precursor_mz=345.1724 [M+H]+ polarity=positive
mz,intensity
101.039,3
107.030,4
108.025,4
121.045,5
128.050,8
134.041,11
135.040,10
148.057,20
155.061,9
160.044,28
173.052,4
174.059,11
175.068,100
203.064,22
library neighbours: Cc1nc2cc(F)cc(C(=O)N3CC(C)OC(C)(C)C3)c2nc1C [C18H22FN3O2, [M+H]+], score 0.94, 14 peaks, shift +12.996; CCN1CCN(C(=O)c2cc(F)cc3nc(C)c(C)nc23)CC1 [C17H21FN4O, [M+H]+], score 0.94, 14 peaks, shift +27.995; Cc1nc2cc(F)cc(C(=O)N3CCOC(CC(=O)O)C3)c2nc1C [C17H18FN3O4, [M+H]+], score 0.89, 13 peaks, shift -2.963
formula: C18H21FN4O2
fragments: 203.064 C11H8FN2O+; 175.068 C10H8FN2+; 174.059 C10H7FN2+; 173.052 C10H6FN2+; 160.044 C9H5FN2+
smiles: Cc1nc2cc(F)cc(C(=O)N3CC4OCCN(C)C4C3)c2nc1C
instrument: Bruker timsTOF Pro 2
collision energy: 60 eV
ccs: 180.2
